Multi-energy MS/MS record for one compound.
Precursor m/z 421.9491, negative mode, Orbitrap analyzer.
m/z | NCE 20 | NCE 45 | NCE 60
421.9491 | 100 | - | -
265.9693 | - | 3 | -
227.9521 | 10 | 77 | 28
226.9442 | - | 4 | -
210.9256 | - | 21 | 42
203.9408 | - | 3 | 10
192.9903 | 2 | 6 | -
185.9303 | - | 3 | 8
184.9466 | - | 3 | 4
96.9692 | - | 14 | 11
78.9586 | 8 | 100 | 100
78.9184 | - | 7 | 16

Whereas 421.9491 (C10H10BrN5O7P-) is the most intense fragment under gentle conditions, 78.9586 (O3P-) prevails under harsh ones.
1. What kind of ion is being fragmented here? [M-H]-
2. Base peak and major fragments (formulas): 227.9521 C5H3BrN5O-, 210.9256 C5BrN4O-, 96.9692 H2O4P-, 78.9586 O3P-, 78.9184 Br-
3. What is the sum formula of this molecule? C10H11BrN5O7P
4. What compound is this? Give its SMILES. Nc1nc(=O)c2nc(Br)n(C3OC4COP(=O)(O)OC4C3O)c2[nH]1
